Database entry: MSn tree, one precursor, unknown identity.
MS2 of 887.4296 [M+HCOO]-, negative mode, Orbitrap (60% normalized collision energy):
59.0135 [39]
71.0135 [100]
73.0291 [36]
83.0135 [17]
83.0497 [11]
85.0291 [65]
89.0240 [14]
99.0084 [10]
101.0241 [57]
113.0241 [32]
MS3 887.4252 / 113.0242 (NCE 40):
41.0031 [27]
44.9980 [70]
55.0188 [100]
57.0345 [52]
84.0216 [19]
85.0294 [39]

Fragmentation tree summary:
C43H67O19-, minus C38H62O16 gives C5H5O3-
{"formula": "C42H66O17", "class": "Steroids and steroid derivatives / Steroid lactones", "smiles": "COC1CC(OC2CCC3(C)C(CCC4C3CCC3(C)C(C5=CC(=O)OC5)CCC43O)C2)OC(C)C1OC1OC(COC2OC(CO)C(O)C(O)C2O)C(O)C(O)C1O", "name": "Echujin"}
